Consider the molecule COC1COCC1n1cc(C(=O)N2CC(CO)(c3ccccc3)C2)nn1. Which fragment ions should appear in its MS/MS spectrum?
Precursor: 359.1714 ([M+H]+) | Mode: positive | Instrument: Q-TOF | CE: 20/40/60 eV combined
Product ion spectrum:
MZ 91.0547 INT 0.60 (C7H7+)
MZ 115.0547 INT 0.14 (C9H7+)
MZ 117.0704 INT 0.29 (C9H9+)
MZ 128.0624 INT 0.12 (C10H8+)
MZ 129.0702 INT 0.37 (C10H9+)
MZ 144.0809 INT 0.08 (C10H10N+)
MZ 146.0969 INT 0.14 (C10H12N+)
MZ 158.0969 INT 0.08 (C11H12N+)
MZ 164.1074 INT 0.34 (C10H14NO+)
MZ 170.0817 INT 0.07
MZ 186.0764 INT 0.07
MZ 217.1339 INT 0.15
MZ 231.1134 INT 0.15
MZ 273.1241 INT 0.34
MZ 331.1659 INT 1.00
MZ 359.1719 INT 0.56 (C18H23N4O4+)
